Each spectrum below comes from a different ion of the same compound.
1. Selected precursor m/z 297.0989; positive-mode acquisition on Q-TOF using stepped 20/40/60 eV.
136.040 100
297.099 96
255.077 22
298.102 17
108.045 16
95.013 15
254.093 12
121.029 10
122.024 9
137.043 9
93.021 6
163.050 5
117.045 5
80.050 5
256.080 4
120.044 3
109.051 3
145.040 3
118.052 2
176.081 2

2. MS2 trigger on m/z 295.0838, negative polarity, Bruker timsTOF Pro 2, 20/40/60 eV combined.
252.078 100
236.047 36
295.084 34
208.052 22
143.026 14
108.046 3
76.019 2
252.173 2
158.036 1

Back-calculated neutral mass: 296.0916 from 297.0989 as [M+H]+; 296.0911 from 295.0838 as [M-H]-.
Formula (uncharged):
C15H12N4O3
Fragment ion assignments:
from the [M+H]+ precursor, 136.040 C7H6NO2+, 122.024 C6H4NO2+, 121.029 C7H5O2+, 117.045 C7H5N2+, 108.045 C6H6NO+
SMILES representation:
COc1ccc(C(=O)Nc2ccc(-c3nnco3)cc2)cn1
